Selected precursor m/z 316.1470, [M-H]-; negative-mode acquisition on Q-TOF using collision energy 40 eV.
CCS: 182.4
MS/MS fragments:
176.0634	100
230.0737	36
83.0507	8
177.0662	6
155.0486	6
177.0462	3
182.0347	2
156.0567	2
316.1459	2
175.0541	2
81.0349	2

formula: C17H20FN3O2
smiles: CC(OC1CCCC1)C(=O)Nc1ccc(-n2cccn2)c(F)c1
